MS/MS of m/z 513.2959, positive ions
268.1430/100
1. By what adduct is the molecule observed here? [2M+Na]+
2. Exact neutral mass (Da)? 245.1528
3. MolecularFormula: C14H19N3O
4. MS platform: Bruker timsTOF Pro 2
5. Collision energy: 20 eV
6. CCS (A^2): 231.5
